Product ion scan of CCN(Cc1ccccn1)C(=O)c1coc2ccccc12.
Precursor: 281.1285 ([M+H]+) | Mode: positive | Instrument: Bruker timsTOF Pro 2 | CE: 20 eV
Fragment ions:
135.0923 43 C8H11N2+
145.0294 999 C9H5O2+
163.0876 143 C9H11N2O+
281.1290 593 C17H17N2O2+
Collision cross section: 164.9
